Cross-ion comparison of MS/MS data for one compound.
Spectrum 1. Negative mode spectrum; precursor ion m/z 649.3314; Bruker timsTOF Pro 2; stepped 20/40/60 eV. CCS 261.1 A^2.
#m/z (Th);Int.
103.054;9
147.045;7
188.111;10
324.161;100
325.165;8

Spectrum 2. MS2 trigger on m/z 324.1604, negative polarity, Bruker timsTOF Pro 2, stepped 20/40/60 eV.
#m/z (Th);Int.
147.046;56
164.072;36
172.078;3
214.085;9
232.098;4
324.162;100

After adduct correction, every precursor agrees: 325.1693 from 649.3314 as [2M-H]-, 325.1677 from 324.1604 as [M-H]-.
Composition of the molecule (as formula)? C20H23NO3. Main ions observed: from the [2M-H]- precursor, 324.161 C20H22NO3-, 147.045 C9H7O2-, 103.054 C8H7-. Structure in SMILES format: COc1ccc2c(c1)CC(NC(Cc1ccccc1)C(=O)O)CC2.
